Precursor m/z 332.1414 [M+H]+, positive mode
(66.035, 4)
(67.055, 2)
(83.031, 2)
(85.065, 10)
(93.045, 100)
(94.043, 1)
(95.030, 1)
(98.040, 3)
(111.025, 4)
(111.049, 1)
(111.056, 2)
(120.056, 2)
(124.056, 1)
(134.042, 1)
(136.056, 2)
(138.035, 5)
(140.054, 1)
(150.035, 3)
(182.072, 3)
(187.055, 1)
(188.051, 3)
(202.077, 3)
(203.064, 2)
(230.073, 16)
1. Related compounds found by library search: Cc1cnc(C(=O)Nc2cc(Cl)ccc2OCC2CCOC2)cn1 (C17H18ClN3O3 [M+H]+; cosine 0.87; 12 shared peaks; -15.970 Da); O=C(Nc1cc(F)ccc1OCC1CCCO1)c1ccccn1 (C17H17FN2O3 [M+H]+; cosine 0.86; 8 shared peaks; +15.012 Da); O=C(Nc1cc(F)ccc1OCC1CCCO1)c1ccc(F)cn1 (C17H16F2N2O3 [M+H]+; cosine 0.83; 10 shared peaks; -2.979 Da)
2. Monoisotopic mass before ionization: 331.1332
3. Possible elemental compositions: C9H20ClF2N7O2 (+1.9 ppm), C17H18FN3O3 (+2.7 ppm), C10H26N3O5PS (+3.2 ppm); 55 CHNOPSFCl formulas within 10 ppm
4. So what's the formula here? C17H18FN3O3
5. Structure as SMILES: Cc1cnc(C(=O)Nc2cc(F)ccc2OCC2CCCO2)cn1
6. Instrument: Bruker timsTOF Pro 2
7. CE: 60 eV
8. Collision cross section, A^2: 173.7
